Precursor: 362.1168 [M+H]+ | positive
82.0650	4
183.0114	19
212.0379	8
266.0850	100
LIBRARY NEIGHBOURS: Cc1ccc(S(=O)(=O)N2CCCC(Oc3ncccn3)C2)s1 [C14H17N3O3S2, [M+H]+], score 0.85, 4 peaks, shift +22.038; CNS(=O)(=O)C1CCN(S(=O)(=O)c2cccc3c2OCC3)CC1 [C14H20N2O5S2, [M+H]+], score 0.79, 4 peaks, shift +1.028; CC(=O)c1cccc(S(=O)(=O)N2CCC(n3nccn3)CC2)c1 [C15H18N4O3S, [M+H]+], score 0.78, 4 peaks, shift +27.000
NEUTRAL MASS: 361.1096
FORMULA: C17H19N3O4S
FRAGMENTS: 266.0850 C13H16NO3S+, 212.0379 C9H10NO3S+, 183.0114 C8H7O3S+
GROUPS: sulfonamide; benzene ring; piperidine
SMILES: O=S(=O)(c1ccc2c(c1)CCO2)N1CCCC(Oc2cccnn2)C1
INSTRUMENT: Orbitrap ID-X
COLLISION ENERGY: 20% (normalized)
